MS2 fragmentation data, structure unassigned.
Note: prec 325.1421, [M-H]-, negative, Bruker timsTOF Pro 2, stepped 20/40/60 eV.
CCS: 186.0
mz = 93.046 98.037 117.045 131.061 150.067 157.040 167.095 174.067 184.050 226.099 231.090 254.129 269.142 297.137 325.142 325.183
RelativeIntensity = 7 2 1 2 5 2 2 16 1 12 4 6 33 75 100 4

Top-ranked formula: C16H18N6O2
SMILES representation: O=c1nc(C2CCCCN2Cc2cc(=O)n3ccccc3n2)[nH][nH]1
